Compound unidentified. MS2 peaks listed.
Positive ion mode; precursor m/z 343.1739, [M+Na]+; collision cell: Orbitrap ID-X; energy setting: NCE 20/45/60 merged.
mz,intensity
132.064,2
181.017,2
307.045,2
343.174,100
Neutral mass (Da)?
320.1848
Predicted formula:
C16H24N4O3
RDB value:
7
Structure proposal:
COc1nn(C)cc1C(=O)N1CCC(C(=O)N2CCCC2)CC1
